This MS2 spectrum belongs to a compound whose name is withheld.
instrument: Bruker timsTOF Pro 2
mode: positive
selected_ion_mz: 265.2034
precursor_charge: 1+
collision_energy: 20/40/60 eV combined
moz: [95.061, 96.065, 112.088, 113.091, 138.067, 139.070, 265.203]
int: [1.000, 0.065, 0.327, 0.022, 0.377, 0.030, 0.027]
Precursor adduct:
[M+H]+
Neutral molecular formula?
C14H24N4O
What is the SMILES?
CC(NC(=O)NCc1nccn1C)C1CCCCC1
